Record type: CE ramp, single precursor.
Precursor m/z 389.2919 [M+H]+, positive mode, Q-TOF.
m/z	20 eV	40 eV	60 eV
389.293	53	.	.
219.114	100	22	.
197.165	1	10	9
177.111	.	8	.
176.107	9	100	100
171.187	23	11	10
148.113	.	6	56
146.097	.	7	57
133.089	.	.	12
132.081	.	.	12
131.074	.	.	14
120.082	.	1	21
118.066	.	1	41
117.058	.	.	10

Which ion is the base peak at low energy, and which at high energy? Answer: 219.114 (C12H15N2O2+) and 176.107 (C11H14NO+), respectively.
Composition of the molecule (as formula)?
C22H36N4O2
Enter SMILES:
CC(C)(C)CCN1CCN(C(=O)NCc2ccccc2N2CCOCC2)CC1
